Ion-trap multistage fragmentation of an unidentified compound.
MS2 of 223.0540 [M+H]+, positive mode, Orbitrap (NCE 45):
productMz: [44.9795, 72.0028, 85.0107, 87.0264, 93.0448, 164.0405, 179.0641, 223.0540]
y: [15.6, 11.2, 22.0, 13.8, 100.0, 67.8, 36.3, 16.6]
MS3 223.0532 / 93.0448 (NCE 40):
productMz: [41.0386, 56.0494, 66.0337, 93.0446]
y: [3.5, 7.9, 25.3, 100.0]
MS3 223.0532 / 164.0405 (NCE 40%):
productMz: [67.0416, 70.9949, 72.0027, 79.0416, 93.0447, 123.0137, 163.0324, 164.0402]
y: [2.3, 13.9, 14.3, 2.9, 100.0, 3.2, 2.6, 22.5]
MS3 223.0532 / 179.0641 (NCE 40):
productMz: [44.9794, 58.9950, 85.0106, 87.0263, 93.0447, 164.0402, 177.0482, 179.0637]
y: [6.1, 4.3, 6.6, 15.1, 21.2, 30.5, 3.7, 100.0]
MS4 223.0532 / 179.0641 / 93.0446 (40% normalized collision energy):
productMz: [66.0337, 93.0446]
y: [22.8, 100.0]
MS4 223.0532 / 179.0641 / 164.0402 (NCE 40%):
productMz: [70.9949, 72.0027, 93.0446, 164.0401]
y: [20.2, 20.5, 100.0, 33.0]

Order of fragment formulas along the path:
C10H11N2O2S+, minus C2H3O2 gives C8H8N2S+
C10H11N2O2S+, minus CO2 gives C9H11N2S+, minus CH3 gives C8H8N2S+
Q: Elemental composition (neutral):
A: C10H10N2O2S
Q: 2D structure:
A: CCc1nc(-n2cccc2)sc1C(=O)O
Q: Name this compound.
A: 4-ethyl-2-(1H-pyrrol-1-yl)-1,3-thiazole-5-carboxylic acid
